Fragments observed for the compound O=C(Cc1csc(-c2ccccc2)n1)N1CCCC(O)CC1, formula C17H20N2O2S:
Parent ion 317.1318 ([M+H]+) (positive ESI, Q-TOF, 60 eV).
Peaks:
(70.9959, 45); (77.0399, 5); (81.0712, 9); (98.0971, 29); (103.0556, 2); (104.0502, 97); (116.1085, 5); (130.0647, 7); (147.0271, 6); (173.0322, 2); (174.0380, 100)
Ion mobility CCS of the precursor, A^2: 175.8
